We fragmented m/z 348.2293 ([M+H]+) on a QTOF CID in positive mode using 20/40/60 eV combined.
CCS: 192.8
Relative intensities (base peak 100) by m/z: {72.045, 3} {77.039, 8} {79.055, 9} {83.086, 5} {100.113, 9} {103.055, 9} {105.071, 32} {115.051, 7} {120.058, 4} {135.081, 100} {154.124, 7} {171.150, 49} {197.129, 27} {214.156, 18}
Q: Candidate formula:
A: C19H29N3O3
Q: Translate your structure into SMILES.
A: COc1ccccc1C(C)NC(=O)NCCC(=O)NC1CCCCC1
